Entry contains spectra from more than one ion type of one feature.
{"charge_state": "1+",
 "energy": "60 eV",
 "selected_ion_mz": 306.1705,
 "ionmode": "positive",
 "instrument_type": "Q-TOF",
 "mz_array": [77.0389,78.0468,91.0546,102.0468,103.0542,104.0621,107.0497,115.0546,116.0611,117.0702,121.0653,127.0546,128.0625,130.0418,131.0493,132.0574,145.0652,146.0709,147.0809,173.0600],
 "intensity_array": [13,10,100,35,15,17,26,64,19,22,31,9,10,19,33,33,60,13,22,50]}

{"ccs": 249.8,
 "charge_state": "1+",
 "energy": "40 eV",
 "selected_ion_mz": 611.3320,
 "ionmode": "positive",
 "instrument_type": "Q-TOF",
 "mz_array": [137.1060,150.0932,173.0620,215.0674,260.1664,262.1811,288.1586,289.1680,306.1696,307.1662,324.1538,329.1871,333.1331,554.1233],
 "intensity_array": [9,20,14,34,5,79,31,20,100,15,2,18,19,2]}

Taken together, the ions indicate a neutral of 305.1632 from 306.1705 as [M+H]+, 305.1624 from 611.3320 as [2M+H]+.
1. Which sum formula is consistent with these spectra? C17H23NO4
2. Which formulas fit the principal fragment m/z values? from the [M+H]+ precursor, 173.0600 C11H9O2+; 145.0652 C10H9O+; 115.0546 C9H7+; 102.0468 C8H6+; 91.0546 C7H7+
3. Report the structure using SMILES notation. CCCCN1C(=O)CCC(C(=O)O)C1c1ccc(OC)cc1
